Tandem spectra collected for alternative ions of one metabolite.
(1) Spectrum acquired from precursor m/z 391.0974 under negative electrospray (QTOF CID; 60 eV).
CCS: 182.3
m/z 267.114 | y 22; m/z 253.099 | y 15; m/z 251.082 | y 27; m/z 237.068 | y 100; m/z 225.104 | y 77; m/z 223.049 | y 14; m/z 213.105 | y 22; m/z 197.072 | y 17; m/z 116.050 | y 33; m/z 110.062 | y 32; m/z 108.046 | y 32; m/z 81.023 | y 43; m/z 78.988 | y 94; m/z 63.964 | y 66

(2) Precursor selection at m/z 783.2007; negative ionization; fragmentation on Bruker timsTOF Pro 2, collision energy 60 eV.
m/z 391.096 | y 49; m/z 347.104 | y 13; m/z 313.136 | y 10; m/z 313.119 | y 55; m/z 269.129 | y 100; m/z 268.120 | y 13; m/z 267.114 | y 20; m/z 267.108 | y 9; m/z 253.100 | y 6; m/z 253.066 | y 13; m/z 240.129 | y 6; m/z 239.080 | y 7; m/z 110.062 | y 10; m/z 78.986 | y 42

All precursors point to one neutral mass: 392.1047 from 391.0974 as [M-H]-, 392.1040 from 783.2007 as [2M-H]-.
Question: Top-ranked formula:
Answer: C18H20N2O6S
Question: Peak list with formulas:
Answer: from the [2M-H]- precursor, 313.119 C17H17N2O4-, 269.129 C16H17N2O2-, 267.114 C16H15N2O2-, 110.062 C6H8NO-, 78.986 CH3O2S-
Question: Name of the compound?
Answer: 5-{[(1-methanesulfonyl-2-methyl-2,3-dihydro-1H-indol-5-yl)formamido]methyl}-2-methylfuran-3-carboxylic acid
Question: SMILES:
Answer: Cc1oc(CNC(=O)c2ccc3c(c2)CC(C)N3S(C)(=O)=O)cc1C(=O)O
